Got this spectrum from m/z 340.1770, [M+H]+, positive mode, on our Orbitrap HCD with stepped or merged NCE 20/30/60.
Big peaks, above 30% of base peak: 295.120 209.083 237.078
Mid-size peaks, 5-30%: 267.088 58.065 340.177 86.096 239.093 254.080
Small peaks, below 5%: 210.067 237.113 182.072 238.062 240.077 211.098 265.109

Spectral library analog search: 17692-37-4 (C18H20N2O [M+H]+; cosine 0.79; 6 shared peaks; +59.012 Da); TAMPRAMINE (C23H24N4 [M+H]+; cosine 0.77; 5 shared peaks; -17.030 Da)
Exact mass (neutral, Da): 339.1695
Possible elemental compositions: C18H21N5O2 (+0.6 ppm), C13H24F3N5S (-2.1 ppm), C15H25ClF3N3 (+2.4 ppm), C17H26ClN3O2 (-4.8 ppm); 17 CHNOPSFCl formulas within 5 ppm
Neutral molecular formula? C18H21N5O2
DBE: 11
Putative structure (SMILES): CN(C)CCCNc1ccn2ncc(-c3ccc4c(c3)OCO4)c2n1
Molecule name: RET-IN-3
